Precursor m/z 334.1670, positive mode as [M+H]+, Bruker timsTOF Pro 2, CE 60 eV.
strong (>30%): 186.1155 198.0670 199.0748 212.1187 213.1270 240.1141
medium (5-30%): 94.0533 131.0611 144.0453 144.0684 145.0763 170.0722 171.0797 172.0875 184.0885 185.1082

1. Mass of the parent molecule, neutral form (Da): 333.1590
2. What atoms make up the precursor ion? C19H20N5O+
3. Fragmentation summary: 240.1141 C14H14N3O+; 212.1187 C13H14N3+; 186.1155 C12H14N2+
4. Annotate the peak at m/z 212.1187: C13H14N3+
5. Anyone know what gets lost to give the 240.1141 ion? C5H6N2
6. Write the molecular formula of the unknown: C19H19N5O
7. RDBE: 13
8. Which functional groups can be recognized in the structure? amide, benzene ring, imidazole
9. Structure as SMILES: Cc1nnccc1C(=O)Nc1ccc(-c2cn3c(n2)CCCC3)cc1
